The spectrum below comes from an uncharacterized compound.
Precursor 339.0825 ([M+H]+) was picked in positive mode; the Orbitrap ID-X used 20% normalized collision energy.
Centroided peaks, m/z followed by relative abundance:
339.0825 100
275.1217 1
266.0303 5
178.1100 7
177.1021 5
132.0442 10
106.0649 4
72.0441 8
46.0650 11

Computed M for [M+H]+: 339.0825 - 1.0073 = 338.0752
Mass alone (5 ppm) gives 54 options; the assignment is C15H18N2O3S2, error -2.0 ppm, RDBE 8.
Main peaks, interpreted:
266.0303 C12H12NO2S2+, loss of C3H7NO
178.1100 C10H14N2O+, loss of C5H5O2S2
177.1021 C10H13N2O+, loss of C5H6O2S2
132.0442 C8H6NO+, loss of C7H13NO2S2
106.0649 C7H8N+, loss of C8H11NO3S2
72.0441 C3H6NO+, loss of C12H13NO2S2
46.0650 C2H8N+, loss of C13H11NO3S2
Assigned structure S(=O)(=O)(Nc1ccc(CC(=O)N(C)C)cc1)c1ccc(C)s1; molecular formula C15H18N2O3S2.
